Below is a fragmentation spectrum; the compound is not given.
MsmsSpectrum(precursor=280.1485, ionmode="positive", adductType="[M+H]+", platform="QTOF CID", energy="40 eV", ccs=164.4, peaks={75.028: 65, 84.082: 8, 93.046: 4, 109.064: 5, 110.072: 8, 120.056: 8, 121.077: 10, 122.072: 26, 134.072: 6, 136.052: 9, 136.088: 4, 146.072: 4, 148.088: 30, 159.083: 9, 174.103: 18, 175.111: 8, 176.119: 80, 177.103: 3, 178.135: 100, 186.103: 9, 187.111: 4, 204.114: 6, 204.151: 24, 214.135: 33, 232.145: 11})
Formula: C14H21N3OS
Output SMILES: CSC(C)C(=O)Nc1cccnc1N1CCCCC1
